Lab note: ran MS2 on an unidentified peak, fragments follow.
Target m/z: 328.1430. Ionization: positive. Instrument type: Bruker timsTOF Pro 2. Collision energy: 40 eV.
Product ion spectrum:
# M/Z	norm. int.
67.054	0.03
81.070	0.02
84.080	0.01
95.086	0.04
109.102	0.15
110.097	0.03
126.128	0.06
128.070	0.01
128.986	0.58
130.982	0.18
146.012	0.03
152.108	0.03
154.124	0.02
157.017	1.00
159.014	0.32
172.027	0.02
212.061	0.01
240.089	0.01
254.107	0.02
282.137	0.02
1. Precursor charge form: [M+H]+
2. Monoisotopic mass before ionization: 327.1350
3. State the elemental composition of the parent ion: C15H23ClN3O3+
4. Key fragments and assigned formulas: 157.017 C6H6ClN2O+; 128.986 C4H2ClN2O+; 126.128 C8H16N+; 109.102 C8H13+; 95.086 C7H11+
5. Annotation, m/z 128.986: C4H2ClN2O+
6. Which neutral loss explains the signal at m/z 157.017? C9H17NO2
7. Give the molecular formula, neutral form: C15H22ClN3O3
8. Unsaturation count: 6
9. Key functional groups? carboxylic acid, amide, piperidine, pyrazole, aryl chloride
10. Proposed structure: n1cc(Cl)c(C(=O)N2CCCC(C(C)(C)C(=O)O)C2)n1CC
